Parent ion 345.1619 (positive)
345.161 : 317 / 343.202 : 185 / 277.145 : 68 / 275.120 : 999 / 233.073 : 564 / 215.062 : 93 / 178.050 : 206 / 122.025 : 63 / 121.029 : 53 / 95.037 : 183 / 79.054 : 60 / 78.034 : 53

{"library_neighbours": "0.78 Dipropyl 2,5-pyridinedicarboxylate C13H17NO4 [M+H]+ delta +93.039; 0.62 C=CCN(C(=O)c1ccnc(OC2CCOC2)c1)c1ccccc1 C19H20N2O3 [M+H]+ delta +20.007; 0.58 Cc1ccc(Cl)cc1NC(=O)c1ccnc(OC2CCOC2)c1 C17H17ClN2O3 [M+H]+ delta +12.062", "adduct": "[M+H]+", "neutral_mass": "344.1536", "formula": "C19H21FN2O3", "fragments": "275.120 C15H16FN2O2+, 233.073 C12H10FN2O2+, 215.062 C12H8FN2O+, 178.050 C9H8NO3+, 95.037 C5H5NO+", "smiles": "CC(C)N(C(=O)c1ccnc(OC2CCOC2)c1)c1ccc(F)cc1", "instrument": "Bruker timsTOF Pro 2", "collision_energy": "20/40/60 eV combined", "ccs": "181.7"}
